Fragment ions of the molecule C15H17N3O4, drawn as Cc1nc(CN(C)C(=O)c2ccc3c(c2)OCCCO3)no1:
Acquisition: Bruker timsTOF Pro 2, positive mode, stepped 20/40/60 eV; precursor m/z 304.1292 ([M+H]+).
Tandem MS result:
high (30-100%) at m/z 177.0559.
mid (5-30%) at m/z 149.0238 121.0288 137.0240.
low (0-5%) at m/z 107.0133 93.0705.
CCS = 171.4
